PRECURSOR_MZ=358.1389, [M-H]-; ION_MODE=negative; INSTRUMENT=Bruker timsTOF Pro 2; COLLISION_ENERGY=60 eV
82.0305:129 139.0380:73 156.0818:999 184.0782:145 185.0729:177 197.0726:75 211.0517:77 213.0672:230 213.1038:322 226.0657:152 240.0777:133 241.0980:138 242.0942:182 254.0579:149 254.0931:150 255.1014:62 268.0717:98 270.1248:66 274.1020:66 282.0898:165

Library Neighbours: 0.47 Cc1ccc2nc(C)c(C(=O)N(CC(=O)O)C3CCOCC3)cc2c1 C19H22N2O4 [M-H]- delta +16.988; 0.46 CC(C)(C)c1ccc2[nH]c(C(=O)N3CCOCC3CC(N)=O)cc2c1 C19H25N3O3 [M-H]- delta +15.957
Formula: C16H20F3N3O3
Fragments: 270.1248 C15H16N3O2-, 254.0931 C14H12N3O2-
Smiles: Cn1cc(NC(=O)C2C3CCC(CC3)C2C(F)(F)F)c(=O)n(C)c1=O
